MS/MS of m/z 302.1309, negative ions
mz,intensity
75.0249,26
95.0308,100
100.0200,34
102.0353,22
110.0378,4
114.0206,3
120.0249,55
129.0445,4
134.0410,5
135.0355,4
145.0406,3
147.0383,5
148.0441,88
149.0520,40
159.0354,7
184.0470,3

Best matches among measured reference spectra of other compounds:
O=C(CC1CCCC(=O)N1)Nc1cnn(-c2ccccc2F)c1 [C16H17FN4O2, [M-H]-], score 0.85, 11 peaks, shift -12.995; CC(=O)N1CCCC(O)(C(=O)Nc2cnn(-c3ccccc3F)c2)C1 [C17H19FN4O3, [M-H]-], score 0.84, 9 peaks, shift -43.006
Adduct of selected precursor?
[M-H]-
Provide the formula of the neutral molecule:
C16H18FN3O2
Double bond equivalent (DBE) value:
9
Enter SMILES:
C1CCC1C(C)(O)C(=O)Nc1cnn(-c2ccccc2F)c1
Instrument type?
Bruker timsTOF Pro 2
CE:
60 eV
CCS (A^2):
175.4
